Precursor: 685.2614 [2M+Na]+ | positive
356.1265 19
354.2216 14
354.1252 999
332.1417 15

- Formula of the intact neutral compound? C17H21N3O2S
- Rings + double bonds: 9
- Instrument: Bruker timsTOF Pro 2
- Which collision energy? 40 eV
- CCS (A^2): 245.6
